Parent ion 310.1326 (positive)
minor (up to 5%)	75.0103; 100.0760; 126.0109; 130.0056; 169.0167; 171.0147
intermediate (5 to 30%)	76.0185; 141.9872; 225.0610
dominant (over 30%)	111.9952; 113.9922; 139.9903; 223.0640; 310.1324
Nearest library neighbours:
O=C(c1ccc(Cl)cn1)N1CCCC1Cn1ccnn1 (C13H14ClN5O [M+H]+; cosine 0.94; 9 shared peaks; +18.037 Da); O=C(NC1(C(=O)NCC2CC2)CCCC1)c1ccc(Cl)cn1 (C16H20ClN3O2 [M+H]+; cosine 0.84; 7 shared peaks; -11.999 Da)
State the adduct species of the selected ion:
[M+H]+
How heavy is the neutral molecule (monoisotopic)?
309.1244
Elemental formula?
C15H20ClN3O2
Exercise: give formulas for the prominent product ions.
223.0640 C11H12ClN2O+, 169.0167 C7H6ClN2O+, 139.9903 C6H3ClNO+, 111.9952 C5H3ClN+, 76.0185 C5H2N+
Putative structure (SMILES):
O=C(c1ccc(Cl)cn1)N1CCCC1CN1CCOCC1
Which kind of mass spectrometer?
Bruker timsTOF Pro 2
Collision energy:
20/40/60 eV combined
CCS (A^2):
171.5
